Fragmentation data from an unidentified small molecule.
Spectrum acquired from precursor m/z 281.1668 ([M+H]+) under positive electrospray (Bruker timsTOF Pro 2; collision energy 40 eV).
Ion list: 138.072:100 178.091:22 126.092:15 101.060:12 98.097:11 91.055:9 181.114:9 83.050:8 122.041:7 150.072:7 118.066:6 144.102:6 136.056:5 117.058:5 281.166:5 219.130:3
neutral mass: 280.1587
fragments: 178.091 C10H11FN2+; 138.072 C8H9FN+; 126.092 C7H12NO+
formula: C15H21FN2O2
smiles: O=C(O)CCCCN1CCN(c2ccccc2F)CC1
